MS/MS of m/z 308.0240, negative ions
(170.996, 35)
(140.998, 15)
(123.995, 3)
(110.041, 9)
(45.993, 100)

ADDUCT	[M-H]-
CANDIDATE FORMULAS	C11H11ClF3N3S (-0.5 ppm), C12H9FN3O4P (-0.6 ppm), C8H14F3NO4S2 (-1.2 ppm), C13H9ClFN3O3 (-1.2 ppm); 34 CHNOPSFCl formulas within 5 ppm
FORMULA	C13H9ClFN3O3
SMILES	c1cc(NC(=O)Nc2ccc(F)cc2)cc([N+](=O)[O-])c1Cl
NAME	DTHIB
INSTRUMENT	Orbitrap ID-X
COLLISION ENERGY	60% (normalized)
